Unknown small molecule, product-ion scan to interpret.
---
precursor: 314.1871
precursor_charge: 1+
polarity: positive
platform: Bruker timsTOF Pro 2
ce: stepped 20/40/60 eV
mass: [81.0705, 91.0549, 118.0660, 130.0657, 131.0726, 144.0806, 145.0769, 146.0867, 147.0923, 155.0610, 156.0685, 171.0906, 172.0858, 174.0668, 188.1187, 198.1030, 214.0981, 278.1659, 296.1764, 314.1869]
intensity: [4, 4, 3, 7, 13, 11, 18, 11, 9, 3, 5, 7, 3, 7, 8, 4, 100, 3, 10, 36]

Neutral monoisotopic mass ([M+H]+): 314.1871 - 1.0073 = 313.1798 Da
25 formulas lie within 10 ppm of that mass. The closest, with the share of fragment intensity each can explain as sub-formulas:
C9H25FN7O2P +2.2 ppm, 86%
C18H23N3O2 +2.5 ppm, 89%
C8H21F2N9O2 +3.8 ppm, 84%
C13H24ClN7 +5.3 ppm, 65%
C11H20FN9O +7.5 ppm, 85%
The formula C18H23N3O2 best accounts for the observed fragments, at +2.5 ppm and RDBE 9.
Identify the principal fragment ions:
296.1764 C18H22N3O+, loss of water (H2O)
214.0981 C12H12N3O+, loss of C6H12O
188.1187 C11H14N3+, loss of C7H10O2
174.0668 C9H8N3O+, loss of C9H16O
171.0906 C11H11N2+, loss of C7H13NO2
156.0685 C10H8N2+, loss of C8H16NO2
81.0705 C6H9+, loss of C12H15N3O2
Here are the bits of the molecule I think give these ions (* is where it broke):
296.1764 *C(C)(C(=O)Nc1cc(C)n(-c2ccc(C)cc2)n1)C1CCC1
214.0981 *C(=O)Nc1cc(C)n(-c2ccc(C)cc2)n1
188.1187 *Nc1cc(C)n(-c2ccc(C)cc2)n1
171.0906 *c1cc(C)n(-c2ccc(C)cc2)n1
It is 2-cyclobutyl-2-hydroxy-N-[5-methyl-1-(4-methylphenyl)-1H-pyrazol-3-yl]propanamide, C18H23N3O2; SMILES string c1cc(-n2nc(NC(=O)C(C)(O)C3CCC3)cc2C)ccc1C.
